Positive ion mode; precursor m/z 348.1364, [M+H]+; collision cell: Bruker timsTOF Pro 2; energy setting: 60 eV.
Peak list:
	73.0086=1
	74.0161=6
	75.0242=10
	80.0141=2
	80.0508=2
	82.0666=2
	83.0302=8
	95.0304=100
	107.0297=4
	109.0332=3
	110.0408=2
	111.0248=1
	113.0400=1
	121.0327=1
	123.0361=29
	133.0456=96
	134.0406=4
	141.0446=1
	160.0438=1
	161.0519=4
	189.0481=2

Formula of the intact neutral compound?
C17H18FN3O4
Which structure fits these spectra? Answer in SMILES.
COC1CC(CO)N(C(=O)c2ccc(=O)n(-c3ccccc3F)n2)C1
